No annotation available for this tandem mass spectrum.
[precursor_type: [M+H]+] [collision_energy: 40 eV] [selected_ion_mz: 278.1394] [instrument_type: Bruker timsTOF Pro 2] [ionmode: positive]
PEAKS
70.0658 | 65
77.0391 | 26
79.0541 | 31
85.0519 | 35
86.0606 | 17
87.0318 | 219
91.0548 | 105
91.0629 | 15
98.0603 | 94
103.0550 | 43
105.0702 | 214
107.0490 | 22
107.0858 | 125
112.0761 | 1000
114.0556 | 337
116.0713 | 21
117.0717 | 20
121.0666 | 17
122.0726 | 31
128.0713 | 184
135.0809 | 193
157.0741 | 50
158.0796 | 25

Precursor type [M+H]+; M(neutral) = 278.1394 - 1.0073 = 277.1321 Da.
Formula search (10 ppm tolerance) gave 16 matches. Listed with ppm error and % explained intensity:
C8H19N7O2S +0.1 ppm, 91%
C15H19NO4 +2.6 ppm, 98%
C9H20N5O3P +6.3 ppm, 97%
C8H16FN7O3 +8.1 ppm, 98%
Tied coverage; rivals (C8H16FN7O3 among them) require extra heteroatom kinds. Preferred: C15H19NO4, +2.6 ppm, RDBE 7.
Main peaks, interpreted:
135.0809 C9H11O+, loss of C6H9NO3
128.0713 C6H10NO2+, loss of C9H10O2
114.0556 C5H8NO2+, loss of C10H12O2
112.0761 C6H10NO+, loss of C9H10O3
107.0858 C8H11+, loss of C7H9NO4
105.0702 C8H9+, loss of C7H11NO4
87.0318 C3H5NO2+, loss of C12H15O2
Explained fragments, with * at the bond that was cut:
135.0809 *COc1c(C)cccc1C
128.0713 *OCC(=O)N1CCC(*)C1
114.0556 *N1CCC(C(=O)O)C1
112.0761 *CC(=O)N1CCC(*)C1
The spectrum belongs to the C15H19NO4 compound Cc1cccc(C)c1OCC(=O)N1CCC(C(=O)O)C1.
